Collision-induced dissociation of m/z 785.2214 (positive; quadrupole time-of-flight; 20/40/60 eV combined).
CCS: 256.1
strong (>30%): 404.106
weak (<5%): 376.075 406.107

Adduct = [2M+Na]+
Formula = C17H20FN3O4S
